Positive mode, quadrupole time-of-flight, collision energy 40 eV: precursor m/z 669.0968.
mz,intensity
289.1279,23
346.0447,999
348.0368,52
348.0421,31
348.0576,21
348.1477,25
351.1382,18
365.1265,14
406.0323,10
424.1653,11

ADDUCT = [2M+Na]+
FORMULA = C14H11F2N3O2S
PRECURSOR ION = C28H22F4N6NaO4S2+
